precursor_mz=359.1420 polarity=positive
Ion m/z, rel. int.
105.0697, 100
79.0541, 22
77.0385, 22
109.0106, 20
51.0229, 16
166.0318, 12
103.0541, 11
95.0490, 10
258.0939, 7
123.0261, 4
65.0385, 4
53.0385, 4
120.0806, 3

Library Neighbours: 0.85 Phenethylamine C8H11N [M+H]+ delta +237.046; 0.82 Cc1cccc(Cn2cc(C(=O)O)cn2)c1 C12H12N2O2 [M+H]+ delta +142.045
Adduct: [M+H]+
Neutral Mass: 358.1351
Formula: C19H22N2O3S
Fragments: 166.0318 C8H8NOS+, 109.0106 C6H5S+, 105.0697 C8H9+, 79.0541 C6H7+, 77.0385 C6H5+
Diagnostic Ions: 77.0385 = phenyl
Groups: lactam, methoxy, benzene ring, piperazine, thiophene
Smiles: COCCN1C(=O)CN(Cc2ccc(C)cc2)C(=O)C1c1cccs1
Name: 4-(2-METHOXYETHYL)-1-[(4-METHYLPHENYL)METHYL]-3-(THIOPHEN-2-YL)PIPERAZINE-2,5-DIONE
Instrument: Orbitrap ID-X, MSn scans merged into one pseudo-MS2
Collision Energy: NCE 20/30/40/60 merged
